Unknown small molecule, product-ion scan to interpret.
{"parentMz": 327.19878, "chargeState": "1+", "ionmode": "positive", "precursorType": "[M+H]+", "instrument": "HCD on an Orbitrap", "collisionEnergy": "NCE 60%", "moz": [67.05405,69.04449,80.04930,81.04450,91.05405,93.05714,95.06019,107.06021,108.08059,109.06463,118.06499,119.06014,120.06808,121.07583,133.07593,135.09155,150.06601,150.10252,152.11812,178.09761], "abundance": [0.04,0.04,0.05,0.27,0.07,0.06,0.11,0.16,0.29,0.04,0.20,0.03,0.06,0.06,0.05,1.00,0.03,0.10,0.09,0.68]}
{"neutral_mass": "326.1918", "precursor_ion": "C16H25F2N4O+", "formula": "C16H24F2N4O", "groups": "urea; piperidine; imidazole", "smiles": "[nH]1cncc1C1CCN(C(=O)NCC2CCCCC2(F)F)CC1"}
